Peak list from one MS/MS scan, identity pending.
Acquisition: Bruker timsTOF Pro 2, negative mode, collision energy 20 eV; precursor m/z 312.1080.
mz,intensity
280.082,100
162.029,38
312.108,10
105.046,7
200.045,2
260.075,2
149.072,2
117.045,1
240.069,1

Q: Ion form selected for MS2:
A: [M-H]-
Q: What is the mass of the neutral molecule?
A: 313.1150
Q: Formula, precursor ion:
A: C13H13F3N5O-
Q: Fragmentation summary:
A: 280.082 C12H9F3N5-, 162.029 C5H3F3N3-, 105.046 C6H5N2-
Q: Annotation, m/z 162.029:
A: C5H3F3N3-
Q: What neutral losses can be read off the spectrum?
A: CH4O (methanol) to 280.082
Q: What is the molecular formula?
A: C13H14F3N5O
Q: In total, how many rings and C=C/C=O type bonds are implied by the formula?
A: 8
Q: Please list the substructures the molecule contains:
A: methoxy, pyrrolidine, imidazole, pyrimidine, trifluoromethyl
Q: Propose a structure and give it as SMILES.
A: COC1CC(c2ncc[nH]2)N(c2nccc(C(F)(F)F)n2)C1
